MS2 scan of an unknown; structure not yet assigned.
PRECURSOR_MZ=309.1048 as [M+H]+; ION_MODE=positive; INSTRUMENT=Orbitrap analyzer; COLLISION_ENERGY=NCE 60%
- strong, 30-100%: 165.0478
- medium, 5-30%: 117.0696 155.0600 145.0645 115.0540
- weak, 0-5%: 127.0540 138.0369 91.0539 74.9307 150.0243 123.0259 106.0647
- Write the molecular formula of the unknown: C18H16N2OS
- Enter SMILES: Cc1ccc2nc(NC(=O)C3CC3c3ccccc3)sc2c1
